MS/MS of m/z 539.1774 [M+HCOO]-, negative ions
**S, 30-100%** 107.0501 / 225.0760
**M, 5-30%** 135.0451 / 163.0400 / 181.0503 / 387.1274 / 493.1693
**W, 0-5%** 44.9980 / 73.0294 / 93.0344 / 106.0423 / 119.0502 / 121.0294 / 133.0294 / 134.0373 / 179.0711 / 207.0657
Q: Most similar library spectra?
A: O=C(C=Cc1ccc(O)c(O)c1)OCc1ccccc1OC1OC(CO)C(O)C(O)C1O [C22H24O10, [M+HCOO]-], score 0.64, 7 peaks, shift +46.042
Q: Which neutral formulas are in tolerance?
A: C27H33Cl2FO3 (+0.2 ppm), C19H27FN10OS2 (-0.6 ppm), C24H30O11 (+0.8 ppm), C26H30N4O2S2 (-3.7 ppm), C27H28FN2O4P (+4.3 ppm); 179 CHNOPSFCl formulas within 5 ppm
Q: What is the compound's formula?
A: C24H30O11
Q: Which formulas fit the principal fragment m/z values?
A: 493.1693 C24H29O11-, 225.0760 C11H13O5-, 181.0503 C9H9O4-, 163.0400 C9H7O3-, 107.0501 C7H7O-
Q: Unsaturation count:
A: 10
Q: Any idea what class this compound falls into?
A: Organic oxygen compounds > Organooxygen compounds > Carbohydrates and carbohydrate conjugates
Q: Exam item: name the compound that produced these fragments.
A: challenge-204
Q: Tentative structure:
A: CC(O)C(O)(Cc1ccc(O)cc1)C(=O)OCc1ccc(OC2OC(CO)C(O)C(O)C2O)cc1
Q: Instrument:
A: Orbitrap ID-X, MSn scans merged into one pseudo-MS2
Q: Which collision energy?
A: NCE 15/20/40/60 merged
